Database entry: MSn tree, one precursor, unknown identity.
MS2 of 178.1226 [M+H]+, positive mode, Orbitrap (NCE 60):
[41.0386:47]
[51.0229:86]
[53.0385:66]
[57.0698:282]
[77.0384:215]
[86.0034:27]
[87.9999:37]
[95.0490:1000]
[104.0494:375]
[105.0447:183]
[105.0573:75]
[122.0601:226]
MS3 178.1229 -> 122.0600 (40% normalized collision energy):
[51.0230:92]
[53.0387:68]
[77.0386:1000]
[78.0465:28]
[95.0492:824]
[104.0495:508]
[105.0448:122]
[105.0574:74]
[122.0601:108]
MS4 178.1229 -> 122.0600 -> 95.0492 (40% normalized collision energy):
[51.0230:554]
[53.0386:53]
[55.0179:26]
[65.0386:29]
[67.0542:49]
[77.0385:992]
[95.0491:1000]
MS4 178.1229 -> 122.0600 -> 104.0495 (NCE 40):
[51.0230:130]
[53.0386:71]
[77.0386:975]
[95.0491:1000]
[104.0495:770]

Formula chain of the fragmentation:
C11H16NO+ -(C4H8)-> C7H8NO+ -(CHN)-> C6H7O+
C11H16NO+ -(C4H8)-> C7H8NO+ -(H2O)-> C7H6N+
Question: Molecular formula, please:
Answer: C11H15NO
Question: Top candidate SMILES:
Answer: CC(C)(C)[N+]([O-])=Cc1ccccc1
Question: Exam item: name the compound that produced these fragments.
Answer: n-tert-butyl-alpha-phenylnitrone
